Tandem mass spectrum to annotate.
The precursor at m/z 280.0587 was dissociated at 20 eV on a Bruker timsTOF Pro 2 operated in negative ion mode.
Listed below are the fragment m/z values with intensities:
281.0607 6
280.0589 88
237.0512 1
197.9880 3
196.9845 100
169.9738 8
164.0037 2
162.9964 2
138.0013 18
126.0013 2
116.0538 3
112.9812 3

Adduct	[M-H]-
Fragments	138.0013 C6H4NOS-
Formula	C12H15N3OS2
Smiles	CC(C)(C)c1nnc(CNC(=O)c2ccsc2)s1
